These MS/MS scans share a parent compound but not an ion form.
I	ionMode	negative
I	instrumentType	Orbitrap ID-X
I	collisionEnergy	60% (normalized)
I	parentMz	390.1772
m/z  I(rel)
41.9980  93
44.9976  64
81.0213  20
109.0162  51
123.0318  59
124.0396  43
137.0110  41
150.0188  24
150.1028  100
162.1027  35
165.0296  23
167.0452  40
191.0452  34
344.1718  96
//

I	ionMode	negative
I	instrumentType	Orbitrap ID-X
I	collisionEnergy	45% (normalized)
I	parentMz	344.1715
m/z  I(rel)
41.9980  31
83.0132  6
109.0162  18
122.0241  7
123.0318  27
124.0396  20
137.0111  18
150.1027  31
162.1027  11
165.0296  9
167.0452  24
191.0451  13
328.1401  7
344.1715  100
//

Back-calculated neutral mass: 345.1790 from 390.1772 as [M+HCOO]-, 345.1788 from 344.1715 as [M-H]-.
Suggest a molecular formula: C17H23N5O3. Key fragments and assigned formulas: from the [M-H]- precursor, 191.0451 C9H7N2O3-; 167.0452 C7H7N2O3-; 150.1027 C8H12N3-; 124.0396 C6H6NO2-; 41.9980 CNO-. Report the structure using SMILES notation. CCc1nc(C2CCN(C(=O)c3ccc(OC)nc3OC)CC2)n[nH]1. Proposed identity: 3-[4-(5-ETHYL-4H-1,2,4-TRIAZOL-3-YL)PIPERIDINE-1-CARBONYL]-2,6-DIMETHOXYPYRIDINE.
